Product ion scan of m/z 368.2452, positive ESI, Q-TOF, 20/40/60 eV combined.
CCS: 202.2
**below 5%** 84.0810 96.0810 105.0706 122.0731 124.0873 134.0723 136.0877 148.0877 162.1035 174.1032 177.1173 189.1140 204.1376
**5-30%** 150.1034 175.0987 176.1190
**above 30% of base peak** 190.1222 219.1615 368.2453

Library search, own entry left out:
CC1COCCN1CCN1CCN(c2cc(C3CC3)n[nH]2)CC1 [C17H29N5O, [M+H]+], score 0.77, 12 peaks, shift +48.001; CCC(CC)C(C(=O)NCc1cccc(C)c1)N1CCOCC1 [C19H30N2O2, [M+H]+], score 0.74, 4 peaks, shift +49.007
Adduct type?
[M+H]+
Calc. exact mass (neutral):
367.2372
What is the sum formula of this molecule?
C21H29N5O
What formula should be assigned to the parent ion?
C21H30N5O+
Functional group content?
amide; tertiary amine; benzene ring; piperazine; pyrazole
Which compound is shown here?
2-[4-(3-cyclopropyl-1H-pyrazol-5-yl)piperazin-1-yl]-N-[(2-methylphenyl)methyl]propanamide
Structure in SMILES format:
Cc1ccccc1CNC(=O)C(C)N1CCN(c2cc(C3CC3)n[nH]2)CC1
